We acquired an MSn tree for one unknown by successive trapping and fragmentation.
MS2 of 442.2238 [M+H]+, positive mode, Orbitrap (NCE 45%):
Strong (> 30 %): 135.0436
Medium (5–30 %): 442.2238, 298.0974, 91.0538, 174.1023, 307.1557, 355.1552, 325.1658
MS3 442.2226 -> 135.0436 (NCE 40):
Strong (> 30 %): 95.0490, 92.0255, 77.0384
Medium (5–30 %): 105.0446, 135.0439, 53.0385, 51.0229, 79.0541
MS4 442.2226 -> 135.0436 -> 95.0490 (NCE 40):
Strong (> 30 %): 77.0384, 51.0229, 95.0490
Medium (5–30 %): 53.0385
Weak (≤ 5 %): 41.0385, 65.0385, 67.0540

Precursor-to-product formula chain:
C26H28N5O2+ -(C18H21N5)-> C8H7O2+ -(C2O)-> C6H7O+
- Top-ranked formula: C26H27N5O2
- How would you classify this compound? Piperidines
- Proposed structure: COc1ccccc1C(=O)N1CCCC2(C1)Nc1cccnc1N=C2NCc1ccccc1
